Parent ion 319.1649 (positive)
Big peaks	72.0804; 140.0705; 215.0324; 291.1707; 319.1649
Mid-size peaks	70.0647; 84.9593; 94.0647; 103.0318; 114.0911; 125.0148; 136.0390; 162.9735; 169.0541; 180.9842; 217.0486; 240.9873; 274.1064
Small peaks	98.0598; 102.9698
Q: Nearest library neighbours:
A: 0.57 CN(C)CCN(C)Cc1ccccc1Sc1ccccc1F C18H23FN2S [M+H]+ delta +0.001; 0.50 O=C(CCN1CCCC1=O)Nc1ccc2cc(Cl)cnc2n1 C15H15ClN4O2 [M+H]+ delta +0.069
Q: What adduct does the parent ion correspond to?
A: [M+H]+
Q: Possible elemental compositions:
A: C17H22N2O4 (-1.0 ppm), C10H22N8O2S (-3.2 ppm), C10H19F5N6 (-4.8 ppm); 19 CHNOPSFCl formulas within 5 ppm
Q: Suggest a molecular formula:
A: C17H22N2O4
Q: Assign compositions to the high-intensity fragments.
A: 291.1707 C16H23N2O3+, 140.0705 C7H10NO2+, 72.0804 C4H10N+
Q: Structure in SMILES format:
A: CCCOc1ccccc1N1C(=O)CC(N2CCOCC2)C1=O
Q: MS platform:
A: Orbitrap ID-X
Q: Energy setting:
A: merged NCE 20/30/60
